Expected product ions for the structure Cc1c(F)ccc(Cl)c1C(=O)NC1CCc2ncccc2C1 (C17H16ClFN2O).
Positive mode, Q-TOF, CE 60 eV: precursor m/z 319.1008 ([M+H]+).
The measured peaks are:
**strong** 117.058 [C8H7N+] 130.065 [C9H8N+] 132.081 [C9H10N+]
**medium** 115.055 [C9H7+]
**weak** 89.039 90.047 [C7H6+] 105.071 143.006 [C7H5ClF+]
Ion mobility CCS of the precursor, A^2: 171.2
